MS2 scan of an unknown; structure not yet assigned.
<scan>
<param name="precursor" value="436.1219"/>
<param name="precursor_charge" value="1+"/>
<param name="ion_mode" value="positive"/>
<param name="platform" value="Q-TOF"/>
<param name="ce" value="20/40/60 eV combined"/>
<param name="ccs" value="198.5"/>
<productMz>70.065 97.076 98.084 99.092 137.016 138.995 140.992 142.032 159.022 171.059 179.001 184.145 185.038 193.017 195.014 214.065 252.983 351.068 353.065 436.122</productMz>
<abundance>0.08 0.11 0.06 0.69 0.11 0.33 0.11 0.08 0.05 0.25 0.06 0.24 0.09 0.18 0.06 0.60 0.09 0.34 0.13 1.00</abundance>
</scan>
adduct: [M+H]+
formula: C19H22ClN5O3S
smiles: O=C(CN1CCN(C(=O)CSc2nnc(-c3ccccc3Cl)o2)CC1)NC1CC1
